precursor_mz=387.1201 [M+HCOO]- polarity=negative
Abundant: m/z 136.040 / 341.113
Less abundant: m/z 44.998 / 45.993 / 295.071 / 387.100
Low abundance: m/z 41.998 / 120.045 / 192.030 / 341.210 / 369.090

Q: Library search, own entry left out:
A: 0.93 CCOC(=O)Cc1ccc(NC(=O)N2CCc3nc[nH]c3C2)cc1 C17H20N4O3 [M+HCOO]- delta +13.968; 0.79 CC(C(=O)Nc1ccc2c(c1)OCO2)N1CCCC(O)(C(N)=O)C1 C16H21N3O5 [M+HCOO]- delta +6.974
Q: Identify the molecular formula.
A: C18H18N2O5
Q: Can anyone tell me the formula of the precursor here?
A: C19H19N2O7-
Q: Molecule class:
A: Amino acids, peptides, and analogues
Q: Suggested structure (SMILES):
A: CCOC(=O)C(Cc1ccc([N+](=O)[O-])cc1)NC(=O)c1ccccc1
Q: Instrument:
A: Orbitrap ID-X
Q: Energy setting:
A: stepped or merged NCE 15/20/60
